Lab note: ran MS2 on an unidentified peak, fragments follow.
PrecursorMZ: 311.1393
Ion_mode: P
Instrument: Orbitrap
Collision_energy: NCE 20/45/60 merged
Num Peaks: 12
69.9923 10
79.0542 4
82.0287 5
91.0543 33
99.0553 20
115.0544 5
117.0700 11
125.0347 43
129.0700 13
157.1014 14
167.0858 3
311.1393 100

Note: [M+H]+ assumed; M = 311.1393 - 1.0073 = 310.1320 Da.
Neutral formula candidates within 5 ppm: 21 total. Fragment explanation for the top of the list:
C18H18N2O3 +0.9 ppm, 100%
C8H16F2N8O3 +2.2 ppm, 100%
C12H19N6O2P +4.2 ppm, 100%
Parsimony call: C18H18N2O3 (+0.9 ppm, RDBE 11) beats C8H16F2N8O3, which covers the fragments equally but needs more heteroatom kinds.
Main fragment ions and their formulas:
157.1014 C12H13+, loss of C6H6N2O3
129.0700 C10H9+, loss of C8H10N2O3
125.0347 C5H5N2O2+, loss of C13H14O
117.0700 C9H9+, loss of C9H10N2O3
99.0553 C4H7N2O+, loss of C14H12O2
91.0543 C7H7+, loss of C11H12N2O3; benzyl/tropylium
69.9923 C2NO2+, loss of C16H19NO
Fragment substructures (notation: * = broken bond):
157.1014 *C1CCC(c2ccccc2)CC1*
129.0700 *CCC(C*)c1ccccc1
99.0553 *N(*)c1cc(C)on1
91.0543 *C(*)c1ccccc1
The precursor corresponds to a C18H18N2O3 species with structure Cc1cc(N2C(=O)C3CCC(c4ccccc4)CC3C2=O)no1.
